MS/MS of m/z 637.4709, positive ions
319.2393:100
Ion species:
[2M+H]+
Neutral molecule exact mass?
318.2307
Chemical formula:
C19H30N2O2
Exercise: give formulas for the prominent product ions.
319.2393 C19H31N2O2+
Total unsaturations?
6
Instrument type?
Bruker timsTOF Pro 2
CE:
20 eV
CCS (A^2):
266.6
